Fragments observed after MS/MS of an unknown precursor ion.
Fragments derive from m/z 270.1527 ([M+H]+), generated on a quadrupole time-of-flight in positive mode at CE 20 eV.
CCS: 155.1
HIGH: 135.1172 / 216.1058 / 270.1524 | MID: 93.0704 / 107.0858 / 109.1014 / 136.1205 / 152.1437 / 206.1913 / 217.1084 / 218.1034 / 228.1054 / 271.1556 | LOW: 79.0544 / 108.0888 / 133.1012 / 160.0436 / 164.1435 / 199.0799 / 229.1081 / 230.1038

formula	C14H23NO2S
smiles	CC1(C)C2CCC13CS(=O)(=O)N(CC1CC1)C3C2
